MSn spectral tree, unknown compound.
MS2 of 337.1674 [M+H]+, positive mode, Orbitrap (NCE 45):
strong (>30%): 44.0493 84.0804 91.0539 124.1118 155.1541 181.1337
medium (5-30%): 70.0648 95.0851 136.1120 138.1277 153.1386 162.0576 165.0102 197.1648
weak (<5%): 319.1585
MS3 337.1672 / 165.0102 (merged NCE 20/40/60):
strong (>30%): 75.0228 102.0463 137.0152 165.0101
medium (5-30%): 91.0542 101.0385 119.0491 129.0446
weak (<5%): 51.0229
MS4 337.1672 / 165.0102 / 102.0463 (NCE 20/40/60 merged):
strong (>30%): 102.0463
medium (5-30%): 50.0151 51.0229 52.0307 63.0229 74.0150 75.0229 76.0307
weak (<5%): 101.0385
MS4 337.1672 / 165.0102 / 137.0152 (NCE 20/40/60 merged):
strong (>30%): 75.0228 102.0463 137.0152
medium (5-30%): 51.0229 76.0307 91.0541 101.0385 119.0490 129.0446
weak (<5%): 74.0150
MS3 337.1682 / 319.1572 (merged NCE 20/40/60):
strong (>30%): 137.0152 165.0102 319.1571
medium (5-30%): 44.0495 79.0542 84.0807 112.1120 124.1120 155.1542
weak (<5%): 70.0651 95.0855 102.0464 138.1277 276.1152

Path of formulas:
C18H26ClN2O2+, minus C9H20N2O gives C9H6ClO+, minus CClO gives C8H6+
C18H26ClN2O2+, minus C9H20N2O gives C9H6ClO+, minus CO gives C8H6Cl+
C18H26ClN2O2+, minus H2O gives C18H24ClN2O+
- Provide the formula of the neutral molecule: C18H25ClN2O2
- Structural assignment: Clc1ccc(C(O)CC(=O)N2CCCC2C2CCCN2C)cc1
